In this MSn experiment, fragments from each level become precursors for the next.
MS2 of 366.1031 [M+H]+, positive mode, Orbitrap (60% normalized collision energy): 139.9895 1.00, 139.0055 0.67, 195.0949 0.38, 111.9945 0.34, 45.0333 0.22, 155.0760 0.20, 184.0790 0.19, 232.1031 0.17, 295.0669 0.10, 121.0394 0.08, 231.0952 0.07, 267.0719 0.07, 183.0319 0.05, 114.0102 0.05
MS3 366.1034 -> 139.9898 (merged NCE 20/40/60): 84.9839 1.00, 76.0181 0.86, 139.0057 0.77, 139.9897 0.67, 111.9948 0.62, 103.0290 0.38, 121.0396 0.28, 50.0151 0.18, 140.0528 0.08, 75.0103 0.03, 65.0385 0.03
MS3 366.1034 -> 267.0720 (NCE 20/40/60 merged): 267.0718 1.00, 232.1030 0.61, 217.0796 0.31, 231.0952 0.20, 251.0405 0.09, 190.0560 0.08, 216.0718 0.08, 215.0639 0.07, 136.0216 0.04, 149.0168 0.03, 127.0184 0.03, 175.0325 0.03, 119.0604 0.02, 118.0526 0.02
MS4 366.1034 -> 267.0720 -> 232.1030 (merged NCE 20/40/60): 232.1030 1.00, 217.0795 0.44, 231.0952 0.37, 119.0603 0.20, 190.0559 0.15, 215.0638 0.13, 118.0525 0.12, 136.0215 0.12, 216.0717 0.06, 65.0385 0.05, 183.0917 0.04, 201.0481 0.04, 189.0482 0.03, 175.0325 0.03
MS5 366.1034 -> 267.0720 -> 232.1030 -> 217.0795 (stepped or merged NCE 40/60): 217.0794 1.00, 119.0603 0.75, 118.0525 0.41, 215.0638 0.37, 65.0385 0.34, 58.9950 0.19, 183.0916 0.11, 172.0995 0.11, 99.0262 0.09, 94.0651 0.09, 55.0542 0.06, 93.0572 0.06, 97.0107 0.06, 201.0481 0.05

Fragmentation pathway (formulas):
C17H21ClN3O2S+ -(C11H18N2OS)-> C6H3ClNO+
Q: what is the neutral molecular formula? C17H20ClN3O2S
Identify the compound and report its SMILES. CC(C)(C)c1csc(C2CN(C(=O)c3ccncc3Cl)CCO2)n1
